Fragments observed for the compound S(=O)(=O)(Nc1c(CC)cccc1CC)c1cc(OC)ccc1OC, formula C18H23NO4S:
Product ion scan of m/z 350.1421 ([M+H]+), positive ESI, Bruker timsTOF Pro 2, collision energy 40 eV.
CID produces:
BIG PEAKS (over 30%) at m/z 134.0969	149.1204.
MID-SIZE PEAKS (5 to 30%) at m/z 120.0816.
SMALL PEAKS (up to 5%) at m/z 119.0737.
CCS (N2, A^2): 178.3
